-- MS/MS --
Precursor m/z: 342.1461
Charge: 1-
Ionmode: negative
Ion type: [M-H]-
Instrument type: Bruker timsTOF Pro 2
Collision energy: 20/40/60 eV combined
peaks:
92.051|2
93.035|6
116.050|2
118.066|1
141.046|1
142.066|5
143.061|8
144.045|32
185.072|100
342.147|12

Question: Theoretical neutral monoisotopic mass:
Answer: 343.1532
Question: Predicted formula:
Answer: C18H21N3O4
Question: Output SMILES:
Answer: COC1CCOCC1NC(=O)Nc1ccnc(Oc2ccccc2)c1
